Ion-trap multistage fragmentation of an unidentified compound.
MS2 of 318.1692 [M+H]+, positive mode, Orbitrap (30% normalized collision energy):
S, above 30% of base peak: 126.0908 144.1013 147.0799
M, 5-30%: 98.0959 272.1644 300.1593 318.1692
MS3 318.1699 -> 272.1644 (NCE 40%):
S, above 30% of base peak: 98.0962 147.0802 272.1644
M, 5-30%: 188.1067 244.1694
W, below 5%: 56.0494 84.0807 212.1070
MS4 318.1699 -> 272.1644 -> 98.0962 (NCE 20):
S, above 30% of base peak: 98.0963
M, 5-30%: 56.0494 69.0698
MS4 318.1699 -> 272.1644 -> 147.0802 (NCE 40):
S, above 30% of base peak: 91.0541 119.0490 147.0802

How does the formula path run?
C18H24NO4+ -(CH2O2)-> C17H22NO2+ -(C11H10O2)-> C6H12N+
C18H24NO4+ -(CH2O2)-> C17H22NO2+ -(C7H11NO)-> C10H11O+
1. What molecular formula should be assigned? C18H23NO4
2. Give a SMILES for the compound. c1c(CC(=O)N2CC(C)CC(C(=O)O)C2)ccc2c1CCCO2
